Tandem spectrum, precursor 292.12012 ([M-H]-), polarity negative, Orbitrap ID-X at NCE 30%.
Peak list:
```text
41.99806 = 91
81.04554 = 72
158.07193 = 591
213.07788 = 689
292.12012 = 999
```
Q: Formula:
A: C16H15N5O
Q: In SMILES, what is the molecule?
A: Cc1nccn1-c1ccc(CNC(=O)c2cccnc2)cn1
